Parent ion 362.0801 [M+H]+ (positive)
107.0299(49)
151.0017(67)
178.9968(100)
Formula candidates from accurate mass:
C8H16F5N3O5S (-0.7 ppm), C16H12F5NO3 (-2.5 ppm), C17H16FN3OS2 (+2.6 ppm); 120 CHNOPSFCl formulas within 10 ppm
Proposed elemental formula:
C17H16FN3OS2
Fragment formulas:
178.9968 C9H4FOS+, 151.0017 C8H4FS+
Suggested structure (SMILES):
O=C(c1cc2cc(F)ccc2s1)N1CCCN(c2nccs2)CC1
Instrument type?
Bruker timsTOF Pro 2
CE:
60 eV
CCS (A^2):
177.4
